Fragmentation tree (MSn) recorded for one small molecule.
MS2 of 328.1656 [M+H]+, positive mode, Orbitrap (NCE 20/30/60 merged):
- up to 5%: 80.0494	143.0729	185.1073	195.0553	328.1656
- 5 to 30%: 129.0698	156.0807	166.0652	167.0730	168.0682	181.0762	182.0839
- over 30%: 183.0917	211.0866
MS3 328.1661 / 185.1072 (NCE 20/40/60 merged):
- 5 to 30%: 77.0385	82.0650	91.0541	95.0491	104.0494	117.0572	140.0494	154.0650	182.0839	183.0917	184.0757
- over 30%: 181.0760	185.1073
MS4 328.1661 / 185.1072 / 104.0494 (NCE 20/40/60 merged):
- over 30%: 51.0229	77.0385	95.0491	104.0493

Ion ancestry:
C18H22N3O3+, minus C6H9NO3 gives C12H13N2+
{"formula": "C18H21N3O3", "smiles": "c1cccc(-n2ncc(C(=O)NCC3COCCO3)c2C2CC2)c1"}
